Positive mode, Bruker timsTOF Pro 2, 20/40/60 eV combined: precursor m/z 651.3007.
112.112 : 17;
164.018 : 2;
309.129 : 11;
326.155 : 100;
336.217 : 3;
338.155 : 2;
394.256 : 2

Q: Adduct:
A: [2M+H]+
Q: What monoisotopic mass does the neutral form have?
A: 325.1460
Q: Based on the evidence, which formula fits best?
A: C15H23N3O3S
Q: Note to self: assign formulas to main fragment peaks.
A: 112.112 C7H14N+
Q: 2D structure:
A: C(=O)(c1cccc(CS(N)(=O)=O)c1)N1CCCCC1C(C)N
